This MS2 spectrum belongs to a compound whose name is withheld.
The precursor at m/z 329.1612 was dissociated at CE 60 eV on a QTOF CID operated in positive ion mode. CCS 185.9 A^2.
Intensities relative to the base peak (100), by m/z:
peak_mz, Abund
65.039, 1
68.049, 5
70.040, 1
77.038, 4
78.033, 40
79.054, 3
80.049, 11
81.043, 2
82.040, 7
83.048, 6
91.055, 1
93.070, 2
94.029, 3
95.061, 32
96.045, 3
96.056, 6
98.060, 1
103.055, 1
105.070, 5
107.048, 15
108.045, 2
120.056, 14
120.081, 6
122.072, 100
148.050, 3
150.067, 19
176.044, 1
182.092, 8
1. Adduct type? [M+H]+
2. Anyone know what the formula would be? C17H20N4O3
3. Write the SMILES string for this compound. c1c(NC(=O)c2nnc3n2CC(C(=O)OC)CC3)ccc(C)c1C
